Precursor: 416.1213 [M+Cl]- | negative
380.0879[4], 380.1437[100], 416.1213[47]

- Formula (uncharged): C21H23N3O2S
- Substructures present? amide, lactam, benzene ring, pyridine
- Structure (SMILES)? CCN1C(=O)c2cccnc2Sc2cc(NC(=O)C3CCCCC3)ccc21
- Give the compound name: N-(6-ETHYL-5-OXO-5,6-DIHYDROPYRIDO[2,3-B][1,5]BENZOTHIAZEPIN-9-YL)CYCLOHEXANECARBOXAMIDE
- MS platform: Orbitrap ID-X
- Energy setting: NCE 15
